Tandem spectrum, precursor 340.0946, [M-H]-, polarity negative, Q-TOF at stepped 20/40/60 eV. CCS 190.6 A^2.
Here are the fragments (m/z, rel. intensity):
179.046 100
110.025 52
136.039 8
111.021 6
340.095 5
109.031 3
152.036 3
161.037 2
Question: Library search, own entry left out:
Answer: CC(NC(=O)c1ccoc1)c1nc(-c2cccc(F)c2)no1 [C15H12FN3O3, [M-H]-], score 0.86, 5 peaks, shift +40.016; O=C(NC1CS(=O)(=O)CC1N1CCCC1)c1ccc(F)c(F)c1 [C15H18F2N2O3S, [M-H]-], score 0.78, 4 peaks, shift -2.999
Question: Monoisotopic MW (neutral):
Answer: 341.1012
Question: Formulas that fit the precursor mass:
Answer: C17H15N3O5 (+2.1 ppm), C17H24ClNS2 (-5.8 ppm), C13H21ClFNO6 (-6.6 ppm); 79 CHNOPSFCl formulas within 10 ppm
Question: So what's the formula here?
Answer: C17H15N3O5
Question: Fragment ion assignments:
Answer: 136.039 C7H6NO2-, 110.025 C5H4NO2-, 109.031 C6H5O2-
Question: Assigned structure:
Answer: c1cocc1C(=O)NC(C)c1nc(-c2ccc(C(=O)OC)cc2)no1
